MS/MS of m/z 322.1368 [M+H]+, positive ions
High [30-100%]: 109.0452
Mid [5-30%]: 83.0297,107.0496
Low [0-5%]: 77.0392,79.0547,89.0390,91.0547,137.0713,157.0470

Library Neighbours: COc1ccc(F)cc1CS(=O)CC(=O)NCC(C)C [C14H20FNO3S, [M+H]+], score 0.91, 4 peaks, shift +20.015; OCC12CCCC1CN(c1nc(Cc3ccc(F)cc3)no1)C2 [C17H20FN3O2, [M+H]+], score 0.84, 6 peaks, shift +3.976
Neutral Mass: 321.1289
Formula: C16H17F2N3O2
Fragments: 137.0713 C7H9N2O+; 109.0452 C7H6F+; 107.0496 C7H7O+
Diagnostic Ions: 91.0547 = benzyl/tropylium
Smiles: O=c1c2c(ncn1Cc1ccccc1OC(F)F)CCNCC2
Name: 3-{[2-(difluoromethoxy)phenyl]methyl}-3H,4H,5H,6H,7H,8H,9H-pyrimido[4,5-d]azepin-4-one
Instrument: Bruker timsTOF Pro 2
Collision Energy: 60 eV
Ccs: 169.6
